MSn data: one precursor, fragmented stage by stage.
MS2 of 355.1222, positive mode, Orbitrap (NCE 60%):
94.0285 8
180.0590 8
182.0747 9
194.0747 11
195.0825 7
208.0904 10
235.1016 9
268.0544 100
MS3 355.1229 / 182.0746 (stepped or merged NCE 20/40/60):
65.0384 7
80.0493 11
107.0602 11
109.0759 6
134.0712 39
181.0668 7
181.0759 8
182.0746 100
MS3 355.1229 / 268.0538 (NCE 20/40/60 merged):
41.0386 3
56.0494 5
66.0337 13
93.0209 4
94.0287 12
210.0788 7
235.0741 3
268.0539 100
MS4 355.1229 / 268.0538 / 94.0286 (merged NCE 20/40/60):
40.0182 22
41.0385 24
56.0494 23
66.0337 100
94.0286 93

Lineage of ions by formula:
C18H19N4O2S+, minus C4H9NO gives C14H10N3OS+
Question: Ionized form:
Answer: [M+H]+
Question: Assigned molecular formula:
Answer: C18H18N4O2S
Question: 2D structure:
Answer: Cc1cc(-c2nc3ncccc3o2)ccc1NC(=S)NC(=O)C(C)C
